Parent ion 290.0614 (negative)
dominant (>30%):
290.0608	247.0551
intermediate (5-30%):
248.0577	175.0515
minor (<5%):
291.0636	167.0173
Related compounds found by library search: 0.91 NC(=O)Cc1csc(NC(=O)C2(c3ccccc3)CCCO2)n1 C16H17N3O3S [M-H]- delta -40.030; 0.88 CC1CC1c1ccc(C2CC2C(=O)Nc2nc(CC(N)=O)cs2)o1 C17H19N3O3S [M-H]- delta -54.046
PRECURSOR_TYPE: [M-H]-
Neutral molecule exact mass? 291.0678
Which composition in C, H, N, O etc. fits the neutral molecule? C13H13N3O3S
Top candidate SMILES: NC(=O)Cc1csc(NC(=O)C2CC2c2ccco2)n1
Which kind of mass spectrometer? Bruker timsTOF Pro 2
CE: 20 eV
CCS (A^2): 172.1
